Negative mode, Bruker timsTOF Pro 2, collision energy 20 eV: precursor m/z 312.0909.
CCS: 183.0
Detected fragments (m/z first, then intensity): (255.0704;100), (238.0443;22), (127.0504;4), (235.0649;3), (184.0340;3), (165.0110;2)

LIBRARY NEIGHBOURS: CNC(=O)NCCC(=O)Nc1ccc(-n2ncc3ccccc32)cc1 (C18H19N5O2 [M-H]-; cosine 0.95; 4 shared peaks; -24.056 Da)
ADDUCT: [M-H]-
NEUTRAL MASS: 313.0993
CANDIDATE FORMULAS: C9H17ClF5N3O (+0.5 ppm), C10H15F4N5S (-0.8 ppm), C9H18Cl2FN7 (-1.0 ppm), C8H17F5N3O2P (+1.0 ppm), C14H17ClFN3O2 (-3.7 ppm); 45 CHNOPSFCl formulas within 10 ppm
FORMULA: C14H17ClFN3O2
PRECURSOR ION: C14H16ClFN3O2-
SMILES: CNC(=O)NCCC(=O)NC1CC1c1ccc(Cl)c(F)c1
